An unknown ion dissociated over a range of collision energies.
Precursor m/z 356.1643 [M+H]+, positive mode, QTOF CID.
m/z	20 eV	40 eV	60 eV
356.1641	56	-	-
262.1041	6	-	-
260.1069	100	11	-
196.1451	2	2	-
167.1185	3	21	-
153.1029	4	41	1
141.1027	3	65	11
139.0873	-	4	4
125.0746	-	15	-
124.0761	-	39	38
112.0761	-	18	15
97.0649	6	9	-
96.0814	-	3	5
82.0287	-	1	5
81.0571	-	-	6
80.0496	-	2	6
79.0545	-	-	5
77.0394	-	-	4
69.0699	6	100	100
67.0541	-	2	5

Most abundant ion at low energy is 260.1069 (C10H18N3O3S+); at high energy it is 69.0699 (C5H9+).
Base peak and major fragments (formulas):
260.1069 C10H18N3O3S+; 141.1027 C7H13N2O+; 124.0761 C7H10NO+; 112.0761 C6H10NO+; 69.0699 C5H9+
Identify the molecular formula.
C16H25N3O4S
Give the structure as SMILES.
C(C)(C)c1cc(CNS(=O)(=O)C2CN(C(=O)C3CCCC3)C2)on1
